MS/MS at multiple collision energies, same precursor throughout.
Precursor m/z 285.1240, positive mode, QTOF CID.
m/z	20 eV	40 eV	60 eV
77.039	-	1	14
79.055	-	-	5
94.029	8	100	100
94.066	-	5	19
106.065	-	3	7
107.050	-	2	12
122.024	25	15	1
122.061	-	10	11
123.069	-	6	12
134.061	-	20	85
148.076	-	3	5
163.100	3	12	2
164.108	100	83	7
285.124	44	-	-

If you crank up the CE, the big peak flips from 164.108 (C10H14NO+) to 94.029 (C5H4NO+).
Adduct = [M+H]+
Formula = C16H16N2O3
Smiles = Cc1ccc2c(c1)OC(C)CN2C(=O)c1ncccc1O
